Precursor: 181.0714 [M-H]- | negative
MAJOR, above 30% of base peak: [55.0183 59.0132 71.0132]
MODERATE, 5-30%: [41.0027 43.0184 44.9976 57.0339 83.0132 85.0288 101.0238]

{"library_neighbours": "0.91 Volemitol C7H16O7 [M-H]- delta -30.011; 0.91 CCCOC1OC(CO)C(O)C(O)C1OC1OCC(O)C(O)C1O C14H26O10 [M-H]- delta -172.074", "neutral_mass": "182.0790", "candidate_formulas": "C6H14O6 (-2.0 ppm), C5H9F3N4 (+4.1 ppm)", "formula": "C6H14O6", "rdbe": "0", "np_class": "Carbohydrates; Saccharides; Monosaccharides", "smiles": "C(O)(CO)C(O)C(O)C(O)CO", "name": "Allitol", "reported_from": "Theonella swinhoei, Aronia melanocarpa, Schefflera bodinieri and 87 more", "instrument": "Orbitrap ID-X", "collision_energy": "60% (normalized)"}
